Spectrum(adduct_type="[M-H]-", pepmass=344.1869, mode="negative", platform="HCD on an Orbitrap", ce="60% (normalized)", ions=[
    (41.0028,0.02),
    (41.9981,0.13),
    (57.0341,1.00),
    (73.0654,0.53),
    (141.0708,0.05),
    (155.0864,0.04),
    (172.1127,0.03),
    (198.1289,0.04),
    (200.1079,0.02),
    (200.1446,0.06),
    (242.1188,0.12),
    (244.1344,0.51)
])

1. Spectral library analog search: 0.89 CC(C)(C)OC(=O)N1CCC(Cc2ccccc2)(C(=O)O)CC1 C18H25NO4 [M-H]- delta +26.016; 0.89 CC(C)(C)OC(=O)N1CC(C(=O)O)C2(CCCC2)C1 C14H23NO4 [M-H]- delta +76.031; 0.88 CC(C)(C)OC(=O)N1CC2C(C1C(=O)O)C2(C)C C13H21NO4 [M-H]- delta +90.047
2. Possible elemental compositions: C11H29FN5O4P (+0.2 ppm), C20H27NO4 (+0.5 ppm), C10H28FN7O3S (-4.8 ppm); 16 CHNOPSFCl formulas within 5 ppm
3. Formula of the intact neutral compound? C20H27NO4
4. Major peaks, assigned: 244.1344 C15H18NO2-, 242.1188 C15H16NO2-, 200.1446 C14H18N-, 198.1289 C14H16N-, 141.0708 C11H9-, 73.0654 C4H9O-, 57.0341 C3H5O-, 41.9981 CNO-
5. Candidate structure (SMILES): CC(C)(C)OC(=O)N1CCC2(CC1)CC(CC(=O)O)c1ccccc12
